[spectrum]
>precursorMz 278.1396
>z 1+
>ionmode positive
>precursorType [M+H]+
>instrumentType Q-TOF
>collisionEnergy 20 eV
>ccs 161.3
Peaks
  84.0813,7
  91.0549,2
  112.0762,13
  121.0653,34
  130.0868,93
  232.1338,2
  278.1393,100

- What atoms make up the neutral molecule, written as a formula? C15H19NO4
- Assigned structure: COc1ccccc1CC(=O)N1CCC(C)(C(=O)O)C1
